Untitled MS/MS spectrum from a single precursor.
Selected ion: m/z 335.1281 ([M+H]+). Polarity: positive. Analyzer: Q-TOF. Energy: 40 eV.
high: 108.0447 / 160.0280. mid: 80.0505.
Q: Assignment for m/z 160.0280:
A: C5H7ClN3O+
Q: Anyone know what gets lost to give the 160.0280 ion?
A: C11H13NO
Q: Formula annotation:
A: C16H19ClN4O2
Q: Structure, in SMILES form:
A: Cn1ncc(NCc2ccc(OC3CCCC3)nc2)c(Cl)c1=O
